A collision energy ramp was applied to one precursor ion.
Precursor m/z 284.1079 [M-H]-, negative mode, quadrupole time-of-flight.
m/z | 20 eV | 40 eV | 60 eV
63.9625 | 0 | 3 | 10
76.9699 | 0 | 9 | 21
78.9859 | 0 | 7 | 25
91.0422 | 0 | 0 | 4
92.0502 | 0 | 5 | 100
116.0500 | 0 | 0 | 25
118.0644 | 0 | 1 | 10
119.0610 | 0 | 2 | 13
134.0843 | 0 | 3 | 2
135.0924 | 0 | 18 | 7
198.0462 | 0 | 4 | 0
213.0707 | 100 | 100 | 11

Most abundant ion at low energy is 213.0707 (C9H13N2O2S-); at high energy it is 92.0502 (C6H6N-).
{"fragments": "213.0707 C9H13N2O2S-, 135.0924 C8H11N2-, 118.0644 C8H8N-, 116.0500 C8H6N-, 92.0502 C6H6N-, 78.9859 CH3O2S-, 76.9699 CHO2S-, 63.9625 O2S-", "formula": "C12H19N3O3S", "smiles": "CCNC(=O)NC(C)c1ccccc1NS(C)(=O)=O"}
